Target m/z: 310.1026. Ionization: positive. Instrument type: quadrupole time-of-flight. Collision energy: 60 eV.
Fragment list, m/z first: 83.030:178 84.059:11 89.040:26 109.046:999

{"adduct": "[M+H]+", "candidate_formulas": "C22H12FN (-0.2 ppm), C8H16ClN7O4 (+0.3 ppm), C14H13F6N (+0.3 ppm), C14H16FN3O2S (+1.9 ppm), C16H14F3NO2 (-7.6 ppm); 47 CHNOPSFCl formulas within 10 ppm", "formula": "C14H16FN3O2S", "groups": "thioether, benzene ring, aryl fluoride", "smiles": "O=c1[nH]nc(SCc2ccccc2F)n1CC1CCCO1"}
